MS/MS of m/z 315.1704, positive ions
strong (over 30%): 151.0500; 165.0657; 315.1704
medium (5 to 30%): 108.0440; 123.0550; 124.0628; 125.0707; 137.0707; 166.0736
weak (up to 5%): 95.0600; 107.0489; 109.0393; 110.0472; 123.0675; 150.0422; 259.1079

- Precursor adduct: [M+H]+
- Formula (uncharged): C18H22N2O3
- Best-matching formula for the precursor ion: C18H23N2O3+
- Structure, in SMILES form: COc1ccc(NC(=O)COc2ccc(C(C)(C)C)cc2)cn1
- Identify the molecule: 2-(4-tert-butylphenoxy)-N-(6-methoxypyridin-3-yl)acetamide
- MS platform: Orbitrap ID-X
- CE: stepped or merged NCE 20/45/60
